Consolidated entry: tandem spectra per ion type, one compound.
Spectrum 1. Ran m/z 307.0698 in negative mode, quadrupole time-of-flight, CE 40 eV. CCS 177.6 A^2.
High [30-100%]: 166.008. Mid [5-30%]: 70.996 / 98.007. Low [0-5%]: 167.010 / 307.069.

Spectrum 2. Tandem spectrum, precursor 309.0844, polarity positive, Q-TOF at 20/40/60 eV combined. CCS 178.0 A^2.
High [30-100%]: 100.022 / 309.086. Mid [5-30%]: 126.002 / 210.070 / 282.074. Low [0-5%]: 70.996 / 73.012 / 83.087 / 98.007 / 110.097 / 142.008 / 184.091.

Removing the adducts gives 308.0771 from 307.0698 as [M-H]-; 308.0771 from 309.0844 as [M+H]+.
formula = C13H16N4OS2
fragments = from the [M-H]- precursor, 166.008 C6H4N3OS-; 98.007 C4H4NS-
smiles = Cc1ncsc1C(=O)Nc1nnc(CC2CCCC2)s1
name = N-[5-(cyclopentylmethyl)-1,3,4-thiadiazol-2-yl]-4-methyl-1,3-thiazole-5-carboxamide
